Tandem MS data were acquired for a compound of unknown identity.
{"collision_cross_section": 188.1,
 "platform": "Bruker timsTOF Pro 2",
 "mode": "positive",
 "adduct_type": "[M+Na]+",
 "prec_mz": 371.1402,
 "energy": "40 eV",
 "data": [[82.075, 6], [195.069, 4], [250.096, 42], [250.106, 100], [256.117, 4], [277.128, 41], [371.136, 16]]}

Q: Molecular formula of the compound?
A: C18H24N2O3S
Q: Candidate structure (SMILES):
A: CCS(=O)(=O)N1CCCC1c1nc(-c2ccccc2)c(C(C)C)o1
